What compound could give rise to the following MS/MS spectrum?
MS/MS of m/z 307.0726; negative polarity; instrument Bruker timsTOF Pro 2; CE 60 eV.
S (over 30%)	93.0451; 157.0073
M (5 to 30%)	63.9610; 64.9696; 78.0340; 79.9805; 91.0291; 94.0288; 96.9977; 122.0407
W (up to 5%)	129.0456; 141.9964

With [M-H]- as the ion type, we get M = 307.0726 + 1.0073 = 308.0799.
For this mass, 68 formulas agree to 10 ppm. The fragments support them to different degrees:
C10H12N8O2S -1.7 ppm, 100%
C12H15F3N2O2S -2.5 ppm, 100%
C9H16N4O6S +2.7 ppm, 98%
C11H21N2O2PS2 +5.4 ppm, 98%
Candidates C12H15F3N2O2S and C10H12N8O2S share identical fragment coverage; final call C12H15F3N2O2S (-2.5 ppm, RDBE 5).
Observed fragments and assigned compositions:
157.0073 C5H5N2O2S-, loss of C7H9F3
79.9805 H2NO2S-, loss of C12H12F3N
78.0340 C5H4N-, loss of C7H10F3NO2S
64.9696 HO2S-, loss of C12H13F3N2
63.9610 O2S-, loss of C12H14F3N2
Product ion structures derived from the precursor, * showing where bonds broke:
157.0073 *NS(=O)(=O)c1cccnc1
79.9805 *NS(*)(=O)=O
78.0340 *c1cccnc1
Record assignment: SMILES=O=S(=O)(NC1CCC(C(F)(F)F)CC1)c1cccnc1; formula=C12H15F3N2O2S
